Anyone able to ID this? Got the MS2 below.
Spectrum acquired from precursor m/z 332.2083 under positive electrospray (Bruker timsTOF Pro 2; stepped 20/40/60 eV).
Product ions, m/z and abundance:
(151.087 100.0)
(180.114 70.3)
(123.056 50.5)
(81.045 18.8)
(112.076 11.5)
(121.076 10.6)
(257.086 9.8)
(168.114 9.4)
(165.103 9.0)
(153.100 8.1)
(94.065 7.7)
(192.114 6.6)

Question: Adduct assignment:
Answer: [M+H]+
Question: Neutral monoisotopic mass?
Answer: 331.2008
Question: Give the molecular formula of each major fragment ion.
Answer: 180.114 C9H14N3O+, 168.114 C8H14N3O+, 165.103 C9H13N2O+, 151.087 C8H11N2O+, 123.056 C6H7N2O+, 121.076 C7H9N2+, 112.076 C6H10NO+, 81.045 C4H5N2+
Question: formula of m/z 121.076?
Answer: C7H9N2+
Question: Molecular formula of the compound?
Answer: C17H25N5O2
Question: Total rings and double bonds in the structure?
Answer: 8
Question: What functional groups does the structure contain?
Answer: amide; pyrazole
Question: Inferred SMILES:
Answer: Cc1nn(CC)c(C)c1C(=O)NCC1CCCOC1c1cn[nH]c1
